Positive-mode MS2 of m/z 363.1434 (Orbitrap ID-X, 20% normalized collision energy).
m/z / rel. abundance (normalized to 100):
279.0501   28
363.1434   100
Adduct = [M+H]+
Formula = C19H22O7
Groups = ester, phenol, methoxy, benzene ring
Name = CU-CPT22
Smiles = CCCCCCOC(=O)c1cc(=O)c(O)c2c(O)c(O)c(OC)cc2c1
